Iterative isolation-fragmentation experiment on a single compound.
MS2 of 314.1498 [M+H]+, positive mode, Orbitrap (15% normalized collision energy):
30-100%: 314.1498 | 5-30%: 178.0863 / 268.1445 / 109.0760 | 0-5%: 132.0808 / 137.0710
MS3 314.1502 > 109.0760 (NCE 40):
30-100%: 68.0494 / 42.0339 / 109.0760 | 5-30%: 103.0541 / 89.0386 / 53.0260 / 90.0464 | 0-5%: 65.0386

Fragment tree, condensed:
C17H20N3O3+ -(C11H11NO3)-> C6H9N2+
Q: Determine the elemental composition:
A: C17H19N3O3
Q: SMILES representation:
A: Cc1[nH]nc(C)c1CC(=O)N1Cc2ccccc2C(C(=O)O)C1
